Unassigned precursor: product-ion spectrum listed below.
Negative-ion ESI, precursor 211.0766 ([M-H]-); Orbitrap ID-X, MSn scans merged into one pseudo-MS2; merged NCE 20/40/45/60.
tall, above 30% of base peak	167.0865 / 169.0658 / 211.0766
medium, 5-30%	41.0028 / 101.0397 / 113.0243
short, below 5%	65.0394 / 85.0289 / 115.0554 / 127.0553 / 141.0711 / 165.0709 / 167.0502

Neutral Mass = 212.0837
Precursor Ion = C14H11O2-
Fragments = 167.0865 C13H11-, 101.0397 C8H5-, 65.0394 C5H5-
Formula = C14H12O2
Rdbe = 9
Class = Phenylpropanoids and polyketides / Stilbenes
Np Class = Shikimates and Phenylpropanoids; Stilbenoids; Monomeric stilbenes
Groups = phenol; benzene ring
Smiles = Oc1cc(O)cc(C=Cc2ccccc2)c1
Name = Pinosylvin
